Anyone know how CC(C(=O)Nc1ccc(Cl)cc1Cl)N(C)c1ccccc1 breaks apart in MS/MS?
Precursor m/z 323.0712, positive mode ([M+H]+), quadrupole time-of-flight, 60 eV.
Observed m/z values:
ProductMz;height;assignment
77.038;212;C6H5+
79.054;25;C6H7+
91.054;70;C7H7+
94.065;49;C6H8N+
104.050;495;C7H6N+
106.065;398;C7H8N+
115.054;53;C9H7+
117.057;37;C8H7N+
117.070;22;C9H9+
118.065;216;C8H8N+
119.073;474;C8H9N+
132.081;103;C9H10N+
134.097;999;C9H12N+
